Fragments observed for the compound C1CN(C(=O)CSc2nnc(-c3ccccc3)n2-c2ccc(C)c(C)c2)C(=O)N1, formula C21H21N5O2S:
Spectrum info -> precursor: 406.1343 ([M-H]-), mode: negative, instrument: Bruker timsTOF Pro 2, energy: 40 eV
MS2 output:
ProductMz	Abund (%)	annotation
115.980	6	C3H2NO2S-
137.042	6
145.077	26
248.119	41	C16H14N3-
280.092	100	C16H14N3S-
